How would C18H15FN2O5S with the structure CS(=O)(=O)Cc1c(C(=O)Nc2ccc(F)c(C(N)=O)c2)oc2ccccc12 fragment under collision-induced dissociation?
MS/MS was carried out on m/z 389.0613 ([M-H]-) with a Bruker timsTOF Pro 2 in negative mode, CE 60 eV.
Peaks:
Dominant [>30%]: 130.042 [C9H6O-]; 145.066. Intermediate [5-30%]: 117.034 [C8H5O-]; 119.050 [C8H7O-]; 143.050 [C10H7O-]. Minor [<5%]: 63.961 [O2S-]; 78.985 [CH3O2S-]; 106.042.
